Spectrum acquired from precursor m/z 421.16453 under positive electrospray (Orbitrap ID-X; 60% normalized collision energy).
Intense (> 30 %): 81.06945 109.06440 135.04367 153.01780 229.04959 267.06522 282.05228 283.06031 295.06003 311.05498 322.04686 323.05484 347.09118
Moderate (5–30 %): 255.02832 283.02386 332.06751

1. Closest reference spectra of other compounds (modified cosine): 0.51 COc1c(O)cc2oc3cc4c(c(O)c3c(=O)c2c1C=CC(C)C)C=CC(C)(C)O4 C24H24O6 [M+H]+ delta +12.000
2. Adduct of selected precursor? [M+H]+
3. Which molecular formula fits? C25H24O6
4. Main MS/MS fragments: 323.05484 C18H11O6+; 295.06003 C17H11O5+; 267.06522 C16H11O4+; 229.04959 C13H9O4+; 153.01780 C7H5O4+
5. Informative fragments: 153.01780 = flavonoid A-ring RDA ion (1,3A+)
6. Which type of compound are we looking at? Phenylpropanoids and polyketides > Flavonoids
7. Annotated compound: Kuwanon A
8. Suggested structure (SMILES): O1c2c(-c3oc4cc(O)cc(O)c4c(=O)c3CC=C(C)C)ccc(O)c2C=CC1(C)C
9. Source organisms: Morus alba, Morus lhou
